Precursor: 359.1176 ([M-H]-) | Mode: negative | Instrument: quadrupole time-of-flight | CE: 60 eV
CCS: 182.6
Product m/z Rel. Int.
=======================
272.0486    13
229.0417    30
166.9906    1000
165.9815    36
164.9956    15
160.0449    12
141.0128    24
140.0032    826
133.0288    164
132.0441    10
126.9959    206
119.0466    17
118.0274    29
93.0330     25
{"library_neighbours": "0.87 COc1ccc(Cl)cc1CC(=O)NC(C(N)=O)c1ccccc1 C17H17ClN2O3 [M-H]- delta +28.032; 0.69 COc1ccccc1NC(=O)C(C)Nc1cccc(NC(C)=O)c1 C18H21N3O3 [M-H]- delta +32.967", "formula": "C19H21ClN2O3", "precursor_ion": "C19H20ClN2O3-", "smiles": "N(C(=O)Cc1cccc(Cl)c1OCC)C(C)(C(N)=O)c1ccccc1"}
